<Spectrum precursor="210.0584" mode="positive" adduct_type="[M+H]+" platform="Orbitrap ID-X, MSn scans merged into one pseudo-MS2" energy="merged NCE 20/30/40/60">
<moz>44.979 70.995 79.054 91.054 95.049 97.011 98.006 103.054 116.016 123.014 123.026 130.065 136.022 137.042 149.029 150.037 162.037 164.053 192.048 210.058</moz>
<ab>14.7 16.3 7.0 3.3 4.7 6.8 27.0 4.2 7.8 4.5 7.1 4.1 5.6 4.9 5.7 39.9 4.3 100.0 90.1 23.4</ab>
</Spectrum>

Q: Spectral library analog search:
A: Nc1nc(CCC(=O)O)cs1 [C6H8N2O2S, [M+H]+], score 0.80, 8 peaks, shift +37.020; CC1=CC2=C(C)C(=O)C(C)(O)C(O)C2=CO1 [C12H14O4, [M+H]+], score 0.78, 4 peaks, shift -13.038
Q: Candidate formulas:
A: C10H11NO2S (+0.4 ppm), C8H5F2N5 (-0.9 ppm), C5H12ClN5S (+4.4 ppm)
Q: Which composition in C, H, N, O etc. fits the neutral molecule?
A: C10H11NO2S
Q: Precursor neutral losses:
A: H2O (water) to 192.048; CH2O2 (formic acid (or H2O + CO)) to 164.053
Q: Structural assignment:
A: O=C(O)C1C2CCC1(c1cscn1)C2
